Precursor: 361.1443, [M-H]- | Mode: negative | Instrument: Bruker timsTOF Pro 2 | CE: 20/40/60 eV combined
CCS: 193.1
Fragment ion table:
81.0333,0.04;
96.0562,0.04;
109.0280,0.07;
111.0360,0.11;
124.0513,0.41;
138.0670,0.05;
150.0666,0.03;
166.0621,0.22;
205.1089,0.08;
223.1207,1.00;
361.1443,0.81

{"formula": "C16H19FN6O3", "smiles": "Cn1ccnc(NCC2CN(C(=O)Nc3ccncc3F)CCO2)c1=O", "name": "N-(3-fluoropyridin-4-yl)-2-{[(4-methyl-3-oxo-3,4-dihydropyrazin-2-yl)amino]methyl}morpholine-4-carboxamide"}
